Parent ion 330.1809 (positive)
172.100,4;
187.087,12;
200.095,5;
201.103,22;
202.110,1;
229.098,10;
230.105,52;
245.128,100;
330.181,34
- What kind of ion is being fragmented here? [M+H]+
- So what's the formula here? C18H23N3O3
- Calculated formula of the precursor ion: C18H24N3O3+
- Interpret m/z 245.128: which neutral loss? C4H7NO
- State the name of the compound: N-isopropyl-6,8-dimethoxy-4-methyl-1,3-dihydro-2H-pyrrolo[3,4-c]quinoline-2-carboxamide
- Output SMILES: COc1cc(OC)c2nc(C)c3c(c2c1)CN(C(=O)NC(C)C)C3
- MS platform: Orbitrap ID-X
- Energy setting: merged NCE 20/30/60
